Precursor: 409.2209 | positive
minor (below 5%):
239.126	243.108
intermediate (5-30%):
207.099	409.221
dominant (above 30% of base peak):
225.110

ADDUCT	[M+Na]+
FORMULA	C20H34O7
RDBE	4
CLASS	Organic acids and derivatives > Carboxylic acids and derivatives > Dicarboxylic acids and derivatives
SMILES	O=C(OC(C)CC1CCC(C(C)C(=O)O)O1)C(C)C1CCC(CC(C)O)O1
INSTRUMENT	Orbitrap ID-X
COLLISION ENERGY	NCE 45
